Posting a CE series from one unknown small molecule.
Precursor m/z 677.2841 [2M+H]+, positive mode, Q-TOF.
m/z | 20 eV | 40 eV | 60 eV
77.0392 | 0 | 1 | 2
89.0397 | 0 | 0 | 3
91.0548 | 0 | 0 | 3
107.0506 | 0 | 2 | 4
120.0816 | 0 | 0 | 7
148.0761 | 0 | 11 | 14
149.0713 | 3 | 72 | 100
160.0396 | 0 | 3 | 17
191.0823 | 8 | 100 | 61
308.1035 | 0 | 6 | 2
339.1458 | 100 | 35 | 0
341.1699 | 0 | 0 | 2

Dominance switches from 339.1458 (C18H19N4O3+) to 149.0713 (C8H9N2O+) across the collision energy range.
Formula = C18H18N4O3
Smiles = n1c(-c2cccc(OC)c2)noc1NCc1ccc(C(=O)NC)cc1
